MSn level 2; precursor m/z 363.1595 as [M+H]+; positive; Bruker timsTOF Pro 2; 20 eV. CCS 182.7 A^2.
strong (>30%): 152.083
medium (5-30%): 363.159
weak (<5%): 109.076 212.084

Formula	C18H23ClN4O2
Precursor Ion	C18H24ClN4O2+
Fragments	152.083 C7H10N3O+, 109.076 C6H9N2+
Groups	urea, benzene ring, morpholine, imidazole, aryl chloride
Smiles	CCn1ccnc1CNC(=O)N1CCOC(c2cccc(Cl)c2)C1C
